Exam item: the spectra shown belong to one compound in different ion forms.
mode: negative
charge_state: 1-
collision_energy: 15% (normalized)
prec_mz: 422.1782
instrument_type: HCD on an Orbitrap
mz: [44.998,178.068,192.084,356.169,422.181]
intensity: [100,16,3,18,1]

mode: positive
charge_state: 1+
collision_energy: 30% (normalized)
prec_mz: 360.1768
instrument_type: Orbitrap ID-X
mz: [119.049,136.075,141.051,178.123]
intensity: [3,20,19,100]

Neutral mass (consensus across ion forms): 377.1800 from 422.1782 as [M+HCOO]-, 377.1801 from 360.1768 as [M+H-H2O]+
{"formula": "C21H25F2NO3", "fragments": "from the [M+H-H2O]+ precursor, 178.123 C11H16NO+, 141.051 C8H7F2+, 136.075 C8H10NO+", "smiles": "c1c(F)ccc(C(C)CC(=O)NCC(O)c2ccc(OC(C)C)cc2)c1F"}
